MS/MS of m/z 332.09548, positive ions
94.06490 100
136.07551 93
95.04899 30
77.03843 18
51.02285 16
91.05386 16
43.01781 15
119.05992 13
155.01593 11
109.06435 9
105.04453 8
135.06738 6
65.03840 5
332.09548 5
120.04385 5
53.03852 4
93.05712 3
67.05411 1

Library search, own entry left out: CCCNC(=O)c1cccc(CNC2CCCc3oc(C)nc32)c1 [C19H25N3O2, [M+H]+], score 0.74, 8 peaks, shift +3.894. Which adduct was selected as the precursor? [M+H]+. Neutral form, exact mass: 331.0878. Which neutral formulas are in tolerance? C17H17NO4S (+1.1 ppm), C16H15FN3O2P (-1.2 ppm), C10H14F5N5S (-2.4 ppm), C14H15F2NO6 (+4.4 ppm); 31 CHNOPSFCl formulas within 5 ppm. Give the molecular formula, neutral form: C17H17NO4S. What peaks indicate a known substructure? 77.03843 = phenyl. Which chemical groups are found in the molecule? amide; sulfone; ketone; benzene ring. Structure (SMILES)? CC(=O)Nc1ccc(C(=O)CS(=O)(=O)c2ccc(C)cc2)cc1. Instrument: Orbitrap ID-X, MSn scans merged into one pseudo-MS2. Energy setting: NCE 15/20/40/60 merged.
